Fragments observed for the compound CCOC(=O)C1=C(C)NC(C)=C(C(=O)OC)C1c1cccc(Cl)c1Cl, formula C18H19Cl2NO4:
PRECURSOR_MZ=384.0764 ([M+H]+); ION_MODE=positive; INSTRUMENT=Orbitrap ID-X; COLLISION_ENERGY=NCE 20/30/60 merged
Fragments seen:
mz:338.0364; h:999; id:C16H14Cl2NO3+ / mz:352.0515; h:774; id:C17H16Cl2NO3+ / mz:278.0137; h:519; id:C14H10Cl2NO+ / mz:306.0094; h:498; id:C15H10Cl2NO2+ / mz:243.0435; h:400 / mz:324.0206; h:259; id:C15H12Cl2NO3+ / mz:208.9910; h:250 / mz:208.9933; h:244; id:C11H7Cl2+ / mz:242.0365; h:221; id:C14H9ClNO+ / mz:99.0435; h:211 / mz:302.0608; h:210 / mz:67.0174; h:200
